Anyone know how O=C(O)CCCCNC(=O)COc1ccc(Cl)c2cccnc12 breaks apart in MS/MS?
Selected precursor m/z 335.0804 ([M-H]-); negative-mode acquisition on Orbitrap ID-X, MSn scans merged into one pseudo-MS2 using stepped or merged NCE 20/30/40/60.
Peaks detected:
# large (above 30% of base peak)
178.0066, 177.0226
# medium (5-30%)
335.0804, 235.0278, 192.0222
# small (below 5%)
277.0747, 156.0456, 142.0299, 98.0609
